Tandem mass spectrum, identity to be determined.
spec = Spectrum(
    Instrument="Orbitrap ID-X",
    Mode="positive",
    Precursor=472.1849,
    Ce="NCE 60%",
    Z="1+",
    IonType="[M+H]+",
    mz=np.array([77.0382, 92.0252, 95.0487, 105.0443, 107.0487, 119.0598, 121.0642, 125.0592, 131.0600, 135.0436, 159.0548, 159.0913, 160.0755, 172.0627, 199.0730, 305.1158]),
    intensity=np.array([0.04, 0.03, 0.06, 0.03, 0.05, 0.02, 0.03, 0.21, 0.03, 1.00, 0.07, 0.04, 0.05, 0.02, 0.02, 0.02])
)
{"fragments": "135.0436 C8H7O2+; 107.0487 C7H7O+; 95.0487 C6H7O+", "formula": "C27H25N3O5", "rdbe": "17", "smiles": "COc1cccc(C(=O)N(C(=O)c2cccc(OC)c2)c2c(C)n(C)n(-c3ccccc3)c2=O)c1"}
